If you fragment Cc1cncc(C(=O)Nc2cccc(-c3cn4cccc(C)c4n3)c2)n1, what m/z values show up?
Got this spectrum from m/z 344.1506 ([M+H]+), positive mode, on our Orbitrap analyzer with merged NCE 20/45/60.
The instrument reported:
344.1502 100 = C20H18N5O+, 250.0974 77 = C15H12N3O+, 207.0915 6 = C14H11N2+, 111.0549 20, 95.0600 4 = C5H7N2+, 93.0444 4 = C5H5N2+, 66.0335 5
